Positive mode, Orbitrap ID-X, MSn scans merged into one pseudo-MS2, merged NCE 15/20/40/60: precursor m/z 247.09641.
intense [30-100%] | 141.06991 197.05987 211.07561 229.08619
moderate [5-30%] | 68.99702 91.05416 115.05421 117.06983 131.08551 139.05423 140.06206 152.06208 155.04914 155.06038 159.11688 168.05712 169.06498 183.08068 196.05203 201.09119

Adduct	[M+H]+
Candidate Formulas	C14H14O4 (-0.3 ppm), C7H14N6O2S (-3.1 ppm), C9H15ClN4O2 (+3.2 ppm), C8H15N4O3P (+3.9 ppm); 9 CHNOPSFCl formulas within 5 ppm
Formula	C14H14O4
Precursor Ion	C14H15O4+
Fragments	229.08619 C14H13O3+; 211.07561 C14H11O2+; 197.05987 C13H9O2+
Smiles	COC1=CC(=O)OC(C=Cc2ccccc2)C1O
